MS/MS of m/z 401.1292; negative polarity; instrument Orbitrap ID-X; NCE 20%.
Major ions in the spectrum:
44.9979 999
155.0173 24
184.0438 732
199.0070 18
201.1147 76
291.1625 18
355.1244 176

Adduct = [M+HCOO]-
Candidate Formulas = C13H23F2N2O5P (-0.8 ppm), C18H20N4O2S (+0.8 ppm), C16H25N2O3PS (-3.8 ppm), C15H18F2N4O4 (+3.9 ppm), C11H23ClFN6O2P (+4.9 ppm); 37 CHNOPSFCl formulas within 5 ppm
Formula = C18H20N4O2S
Precursor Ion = C19H21N4O4S-
Rdbe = 11
Smiles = CN(C1CCN(c2ccc(C#N)nc2)C1)S(=O)(=O)Cc1ccccc1
